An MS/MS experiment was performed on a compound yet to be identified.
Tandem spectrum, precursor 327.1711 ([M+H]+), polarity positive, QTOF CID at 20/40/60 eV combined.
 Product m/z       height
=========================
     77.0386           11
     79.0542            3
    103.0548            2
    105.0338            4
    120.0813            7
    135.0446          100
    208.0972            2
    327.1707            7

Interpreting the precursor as [M+H]+ gives M = 327.1711 - 1.0073, i.e. 326.1638 Da.
At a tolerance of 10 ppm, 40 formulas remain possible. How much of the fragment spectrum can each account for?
C16H23FN2O4 -1.1 ppm, 100%
C19H22N2O3 +2.4 ppm, 100%
C14H23ClN6O +5.0 ppm, 100%
C13H23N6O2P +5.6 ppm, 100%
Coverage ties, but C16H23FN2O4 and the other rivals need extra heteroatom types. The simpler C19H22N2O3 is right (+2.4 ppm; RDBE 10).
Here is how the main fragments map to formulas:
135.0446 C8H7O2+, loss of C11H16N2O; methylenedioxybenzyl or methoxybenzoyl
120.0813 C8H10N+, loss of C11H13NO3
105.0338 C7H5O+, loss of C12H18N2O2
79.0542 C6H7+, loss of C13H16N2O3
77.0386 C6H5+, loss of C13H18N2O3; phenyl
Explained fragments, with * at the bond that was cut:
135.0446 *Cc1ccc2c(c1)OCO2
120.0813 *C(N)Cc1ccccc1
79.0542 *c1ccccc1
77.0386 *c1ccccc1
Formula C19H22N2O3 - structure CN(Cc1ccc2c(c1)OCO2)C(=O)CC(N)Cc1ccccc1.
